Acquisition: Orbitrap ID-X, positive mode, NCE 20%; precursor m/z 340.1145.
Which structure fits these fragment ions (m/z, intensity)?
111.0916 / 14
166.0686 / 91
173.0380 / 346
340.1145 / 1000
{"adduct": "[M+H]+", "formula": "C15H21N3O2S2", "smiles": "Cc1nn(C)c(C)c1S(=O)(=O)N1CCC(c2ccsc2)CC1"}
